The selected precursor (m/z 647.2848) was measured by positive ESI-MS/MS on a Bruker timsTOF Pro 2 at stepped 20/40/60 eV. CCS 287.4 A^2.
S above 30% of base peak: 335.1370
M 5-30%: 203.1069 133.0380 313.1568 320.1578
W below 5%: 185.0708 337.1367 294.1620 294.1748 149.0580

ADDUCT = [2M+Na]+
FORMULA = C18H20N2O3
FRAGMENTS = 335.1370 C18H20N2NaO3+; 203.1069 C13H15O2+; 133.0380 C5H6N2NaO+
GROUPS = amide, benzene ring
SMILES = O=C(NC1(c2ccc3c(c2)OCCO3)CCCC1)c1ccc[nH]1
